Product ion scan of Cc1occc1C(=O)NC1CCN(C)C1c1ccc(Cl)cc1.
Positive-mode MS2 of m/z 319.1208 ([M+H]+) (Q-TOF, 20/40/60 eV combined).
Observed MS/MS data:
109.0288 999
115.0545 43
116.0624 49
125.0156 24
128.0620 29
151.0314 22
157.0887 21
158.0968 41
159.1045 58
180.0578 33
192.0579 24
194.0731 223
276.0798 22
319.1215 687
